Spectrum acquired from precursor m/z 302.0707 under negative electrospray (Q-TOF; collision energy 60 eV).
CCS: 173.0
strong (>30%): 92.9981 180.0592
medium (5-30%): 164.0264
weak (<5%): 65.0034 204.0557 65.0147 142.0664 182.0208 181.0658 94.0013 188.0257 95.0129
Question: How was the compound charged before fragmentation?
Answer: [M-H]-
Question: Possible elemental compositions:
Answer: C15H14ClN3O2 (+1.7 ppm), C7H18ClN5O4S (+3.9 ppm), C11H18N3O3PS (-8.8 ppm); 50 CHNOPSFCl formulas within 10 ppm
Question: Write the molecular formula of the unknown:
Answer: C15H14ClN3O2
Question: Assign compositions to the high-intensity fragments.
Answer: 204.0557 C13H6N3-, 180.0592 C10H11ClN-, 164.0264 C9H7ClN-
Question: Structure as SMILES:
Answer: CC1(C)CN(C(=O)c2ccc(=O)[nH]n2)c2cccc(Cl)c21
